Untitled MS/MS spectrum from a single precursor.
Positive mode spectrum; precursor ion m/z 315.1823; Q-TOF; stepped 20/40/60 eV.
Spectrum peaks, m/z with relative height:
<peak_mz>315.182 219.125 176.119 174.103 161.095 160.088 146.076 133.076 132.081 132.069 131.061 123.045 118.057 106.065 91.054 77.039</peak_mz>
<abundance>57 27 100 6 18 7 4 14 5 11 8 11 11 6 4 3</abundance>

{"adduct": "[M+H]+", "precursor_ion": "C17H23N4O2+", "formula": "C17H22N4O2", "name": "6-[1-(3,5-dimethylfuran-2-carbonyl)pyrrolidin-2-yl]-N,N-dimethylpyridazin-3-amine", "smiles": "Cc1cc(C)c(C(=O)N2CCCC2c2ccc(N(C)C)nn2)o1"}
